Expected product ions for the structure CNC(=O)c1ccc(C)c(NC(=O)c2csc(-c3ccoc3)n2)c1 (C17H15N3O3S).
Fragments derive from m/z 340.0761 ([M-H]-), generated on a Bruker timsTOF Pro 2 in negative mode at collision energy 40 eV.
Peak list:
STRONG: 189.067 [C10H9N2O2-],150.002 [C7H4NOS-],132.046 [C8H6NO-] | MEDIUM: 163.087 [C9H11N2O-] | WEAK: 187.085,90.035
